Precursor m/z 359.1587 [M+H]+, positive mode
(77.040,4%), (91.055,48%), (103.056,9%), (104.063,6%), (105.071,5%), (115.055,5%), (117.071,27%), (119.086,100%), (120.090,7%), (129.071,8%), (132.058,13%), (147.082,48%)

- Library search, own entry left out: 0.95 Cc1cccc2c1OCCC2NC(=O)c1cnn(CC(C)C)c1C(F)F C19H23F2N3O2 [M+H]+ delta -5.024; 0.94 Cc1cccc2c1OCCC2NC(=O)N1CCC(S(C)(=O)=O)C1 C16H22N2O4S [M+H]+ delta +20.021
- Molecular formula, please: C17H21F3N2O3
- Parent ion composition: C17H22F3N2O3+
- What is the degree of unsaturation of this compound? 7
- SMILES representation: Cc1cccc2c1OCCC2NC(=O)N1CCOC(C(F)(F)F)C1C
- Which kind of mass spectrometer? Bruker timsTOF Pro 2
- Which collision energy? 60 eV
- Collision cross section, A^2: 180.4
